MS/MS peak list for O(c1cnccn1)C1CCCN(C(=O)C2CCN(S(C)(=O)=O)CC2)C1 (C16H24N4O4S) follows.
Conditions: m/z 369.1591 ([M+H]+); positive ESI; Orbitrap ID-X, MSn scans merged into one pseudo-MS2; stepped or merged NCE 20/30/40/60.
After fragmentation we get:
{"ms2": {"55.0541": [22, "C4H7+"], "56.0494": [48, "C3H6N+"], "84.0806": [999, "C5H10N+"], "108.0112": [78, "C2H6NO2S+"], "118.0650": [32, "C8H8N+"], "162.0583": [203, "C6H12NO2S+"], "190.0532": [68, "C7H12NO3S+"], "191.1177": [21, "C11H15N2O+"], "273.1268": [734, "C12H21N2O3S+"], "369.1590": [132, "C16H25N4O4S+"]}}
